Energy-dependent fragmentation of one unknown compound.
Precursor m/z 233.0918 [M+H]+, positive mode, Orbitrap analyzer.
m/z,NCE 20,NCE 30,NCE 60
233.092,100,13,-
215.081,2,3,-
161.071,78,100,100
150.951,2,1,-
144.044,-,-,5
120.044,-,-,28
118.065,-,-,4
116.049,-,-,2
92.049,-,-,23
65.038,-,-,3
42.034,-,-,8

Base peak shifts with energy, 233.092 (C12H13N2O3+) first, then 161.071 (C9H9N2O+) at the top of the ramp.
FORMULA: C12H12N2O3
SMILES: Cc1nc2ccccc2c(=O)n1C(C)C(=O)O
NAME: 2-(2-methyl-4-oxoquinazolin-3(4H)-yl)propanoic acid
